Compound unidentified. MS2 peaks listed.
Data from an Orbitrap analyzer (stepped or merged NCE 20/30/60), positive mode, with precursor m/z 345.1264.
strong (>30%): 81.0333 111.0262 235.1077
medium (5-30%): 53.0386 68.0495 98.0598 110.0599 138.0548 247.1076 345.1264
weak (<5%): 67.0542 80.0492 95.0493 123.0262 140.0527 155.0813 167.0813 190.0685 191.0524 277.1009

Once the [M+H]+ adduct is accounted for, M = 345.1264 - 1.0073 = 344.1191 Da.
5 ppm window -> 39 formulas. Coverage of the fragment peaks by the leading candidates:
C18H20N2O3S -1.0 ppm, 100%
C9H22FN6O3PS -1.3 ppm, 100%
C13H20F4N2O2S +2.8 ppm, 96%
C11H17FN8O2S +3.5 ppm, 99%
C15H21FN2O4S -4.3 ppm, 100%
Equal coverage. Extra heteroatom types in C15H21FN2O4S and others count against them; C18H20N2O3S stands (-1.0 ppm, RDBE 10).
Given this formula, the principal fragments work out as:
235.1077 C12H15N2O3+, loss of C6H6S
111.0262 C6H7S+, loss of C12H14N2O3
110.0599 C6H8NO+, loss of C12H13NO2S
81.0333 C5H5O+, loss of C13H16N2O2S
53.0386 C4H5+, loss of C14H16N2O3S
Structural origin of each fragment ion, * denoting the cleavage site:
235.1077 *N(Cc1ccoc1)C(=O)Cc1c(C)noc1C
111.0262 *CCc1cccs1
110.0599 *Cc1c(C)noc1C
81.0333 *Cc1ccoc1
Structure: c1(CCN(Cc2ccoc2)C(=O)Cc2c(C)noc2C)cccs1 (C18H20N2O3S).
